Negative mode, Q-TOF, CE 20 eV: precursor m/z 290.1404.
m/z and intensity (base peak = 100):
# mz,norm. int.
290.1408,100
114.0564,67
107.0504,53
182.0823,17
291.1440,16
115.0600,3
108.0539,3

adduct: [M-H]-
formula: C16H21NO4
rdbe: 7
smiles: Cc1cccc(OCCCC(=O)N2CCC(C(=O)O)C2)c1
